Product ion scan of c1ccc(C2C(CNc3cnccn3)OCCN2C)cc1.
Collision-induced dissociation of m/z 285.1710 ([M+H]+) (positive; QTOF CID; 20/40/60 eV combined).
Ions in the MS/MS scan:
79.030(19) (C4H3N2+)
81.045(9) (C4H5N2+)
91.055(4) (C7H7+)
99.068(5)
108.057(100) (C5H6N3+)
133.089(2) (C9H11N+)
178.123(53) (C11H16NO+)
190.123(29) (C12H16NO+)
210.103(18) (C13H12N3+)
254.129(3) (C15H16N3O+)
285.171(88) (C16H21N4O+)
Ion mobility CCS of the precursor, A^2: 165.1
